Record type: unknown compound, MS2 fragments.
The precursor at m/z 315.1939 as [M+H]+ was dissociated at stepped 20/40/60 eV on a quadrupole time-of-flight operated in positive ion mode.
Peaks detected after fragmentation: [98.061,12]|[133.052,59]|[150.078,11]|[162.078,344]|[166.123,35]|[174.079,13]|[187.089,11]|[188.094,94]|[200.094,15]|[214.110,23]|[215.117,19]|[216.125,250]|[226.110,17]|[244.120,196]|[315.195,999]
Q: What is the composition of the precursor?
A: C16H23N6O+
Q: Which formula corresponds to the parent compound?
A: C16H22N6O
Q: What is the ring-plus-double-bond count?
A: 9
Q: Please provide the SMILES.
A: Cn1ncc2c(N3CCC(C(=O)N4CCCC4)CC3)ncnc21
Q: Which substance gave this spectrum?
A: 1-{1-methyl-1H-pyrazolo[3,4-d]pyrimidin-4-yl}-4-(pyrrolidine-1-carbonyl)piperidine
